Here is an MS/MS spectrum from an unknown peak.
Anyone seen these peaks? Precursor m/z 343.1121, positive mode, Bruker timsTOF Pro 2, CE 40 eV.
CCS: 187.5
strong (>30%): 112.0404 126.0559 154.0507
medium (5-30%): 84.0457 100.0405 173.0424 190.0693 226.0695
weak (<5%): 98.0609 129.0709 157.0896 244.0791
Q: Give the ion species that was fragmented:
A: [M+H]+
Q: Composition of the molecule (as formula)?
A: C18H18N2O3S
Q: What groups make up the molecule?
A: amide; imide; benzene ring; thiophene
Q: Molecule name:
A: 3-(2,5-dioxopyrrolidin-1-yl)-N-[3-(3-methylthiophen-2-yl)phenyl]propanamide
Q: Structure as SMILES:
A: Cc1ccsc1-c1cccc(NC(=O)CCN2C(=O)CCC2=O)c1
